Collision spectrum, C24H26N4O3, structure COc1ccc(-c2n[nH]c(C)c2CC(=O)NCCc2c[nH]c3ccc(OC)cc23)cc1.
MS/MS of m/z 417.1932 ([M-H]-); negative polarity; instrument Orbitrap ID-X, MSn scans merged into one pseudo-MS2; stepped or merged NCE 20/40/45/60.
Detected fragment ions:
144.0448;100[C9H6NO-] 417.1913;48[C24H25N4O3-] 118.0294;41 186.0788;38[C11H10N2O-] 198.0666;31[C11H8N3O-] 187.0867;27[C11H11N2O-]
230.0924;25[C12H12N3O2-] 214.0973;19[C12H12N3O-] 171.0556;19[C10H7N2O-] 199.0741;18[C11H9N3O-] 41.9980;15[CNO-] 65.0142;10
